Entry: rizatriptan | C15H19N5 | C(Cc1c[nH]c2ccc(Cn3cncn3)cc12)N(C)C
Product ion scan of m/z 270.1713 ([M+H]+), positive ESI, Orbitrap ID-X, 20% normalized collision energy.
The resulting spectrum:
Mz 201.1384 Int 100 "C13H17N2+", Mz 158.0963 Int 39 "C11H12N+", Mz 58.0651 Int 13 "C3H8N+", Mz 172.1121 Int 2 "C12H14N+"
